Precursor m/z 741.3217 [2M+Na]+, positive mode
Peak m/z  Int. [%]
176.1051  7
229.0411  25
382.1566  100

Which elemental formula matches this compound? C19H25N3O2S. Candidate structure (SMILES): COc1cccc(-n2ccnc2SCCC(=O)NC2CCCCC2)c1. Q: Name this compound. N-cyclohexyl-3-{[1-(3-methoxyphenyl)-1H-imidazol-2-yl]sulfanyl}propanamide. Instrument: Bruker timsTOF Pro 2. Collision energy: 60 eV. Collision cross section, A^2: 283.0.
